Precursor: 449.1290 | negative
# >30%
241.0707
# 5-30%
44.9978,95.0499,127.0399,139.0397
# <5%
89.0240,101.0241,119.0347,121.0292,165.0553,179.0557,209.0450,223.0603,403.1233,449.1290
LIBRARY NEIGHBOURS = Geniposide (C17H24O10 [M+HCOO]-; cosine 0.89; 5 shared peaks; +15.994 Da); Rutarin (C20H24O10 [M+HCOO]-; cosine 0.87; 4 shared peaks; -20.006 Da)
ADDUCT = [M+HCOO]-
NEUTRAL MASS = 404.1319
CANDIDATE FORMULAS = C15H30Cl2N2O4S (+1.1 ppm), C12H23F6N2O4P (+2.1 ppm), C17H24O11 (-2.6 ppm), C19H18F6N2O (-3.8 ppm), C24H21ClN2O2 (+4.1 ppm); 85 CHNOPSFCl formulas within 5 ppm
FORMULA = C17H24O11
NP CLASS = Terpenoids; Monoterpenoids
GROUPS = ester; ketone; alcohol; methoxy; glycoside
SMILES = C1(C(=O)OC)=COC(OC2OC(CO)C(O)C(O)C2O)C2C(C)CC(=O)C12O
NAME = Hastatoside
REPORTED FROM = Verbena officinalis, Penstemon secundiflorus, Verbena hastata, Penstemon nitidus and others
INSTRUMENT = Orbitrap ID-X
COLLISION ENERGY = 20% (normalized)
